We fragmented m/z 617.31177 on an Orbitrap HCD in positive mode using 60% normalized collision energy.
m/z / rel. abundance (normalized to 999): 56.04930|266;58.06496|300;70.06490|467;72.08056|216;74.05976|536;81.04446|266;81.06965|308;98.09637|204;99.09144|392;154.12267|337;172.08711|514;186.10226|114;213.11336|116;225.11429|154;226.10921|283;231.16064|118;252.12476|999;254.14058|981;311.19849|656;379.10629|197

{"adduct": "[M+H]+", "neutral_mass": "616.3041", "precursor_ion": "C33H42ClN8O2+", "fragments": "311.19849 C17H23N6+; 254.14058 C14H16N5+; 252.12476 C14H14N5+", "formula": "C33H41ClN8O2", "rdbe": "17", "class": "Piperazines", "groups": "amide; tertiary amine; aniline nitrogen; urea; benzene ring; piperazine; pyrimidine", "smiles": "CCC(=O)NC1CCC(N2C(=O)N(c3ccccc3Cl)Cc3cnc(Nc4ccc(N5CCN(C)CC5)c(C)c4)nc32)CC1"}
